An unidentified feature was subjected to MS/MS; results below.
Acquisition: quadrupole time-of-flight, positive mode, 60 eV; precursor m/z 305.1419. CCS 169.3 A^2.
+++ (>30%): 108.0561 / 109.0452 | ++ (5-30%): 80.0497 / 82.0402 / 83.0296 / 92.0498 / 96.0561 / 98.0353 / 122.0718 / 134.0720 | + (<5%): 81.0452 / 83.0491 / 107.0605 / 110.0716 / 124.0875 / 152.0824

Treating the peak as [M+H]+ leaves a neutral of 305.1419 - 1.0073 = 304.1346 Da.
Mass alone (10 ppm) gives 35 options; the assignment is C15H17FN4O2, error +3.5 ppm, RDBE 9.
The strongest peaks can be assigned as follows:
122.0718 C6H8N3+, loss of C9H10FNO2
109.0452 C7H6F+, loss of C8H12N4O2; fluorobenzyl
108.0561 C5H6N3+, loss of C10H12FNO2
107.0605 C6H7N2+, loss of C9H11FN2O2
98.0353 C3H4N3O+, loss of C12H14FNO
96.0561 C4H6N3+, loss of C11H12FNO2
92.0498 C6H6N+, loss of C9H12FN3O2
82.0402 C3H4N3+, loss of C12H14FNO2
80.0497 C5H6N+, loss of C10H12FN3O2
Explained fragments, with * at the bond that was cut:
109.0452 *Cc1ccccc1F
108.0561 *CCC(*)c1ncn[nH]1
98.0353 *OC(*)c1ncn[nH]1
96.0561 *CC(*)c1ncn[nH]1
Identity: 2-(2-fluorophenyl)-N-{[(2R,5S)-5-(1H-1,2,4-triazol-5-yl)oxolan-2-yl]methyl}acetamide, C15H17FN4O2, structure O=C(Cc1ccccc1F)NCC1CCC(c2ncn[nH]2)O1.
